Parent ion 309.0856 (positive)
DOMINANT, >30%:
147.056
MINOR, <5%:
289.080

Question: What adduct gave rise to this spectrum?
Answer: [M+H]+
Question: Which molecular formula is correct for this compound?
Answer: C15H11F3N2O2
Question: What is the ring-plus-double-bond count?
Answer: 10
Question: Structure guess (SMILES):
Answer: N#Cc1cccn(CCOc2ccccc2C(F)(F)F)c1=O
Question: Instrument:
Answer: Bruker timsTOF Pro 2
Question: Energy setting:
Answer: 20 eV
Question: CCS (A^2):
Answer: 159.7
